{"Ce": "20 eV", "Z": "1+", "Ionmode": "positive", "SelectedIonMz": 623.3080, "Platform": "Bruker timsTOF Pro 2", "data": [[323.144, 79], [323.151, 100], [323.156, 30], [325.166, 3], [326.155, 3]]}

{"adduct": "[2M+Na]+", "neutral_mass": "300.1586", "formula": "C16H20N4O2", "rdbe": "9"}
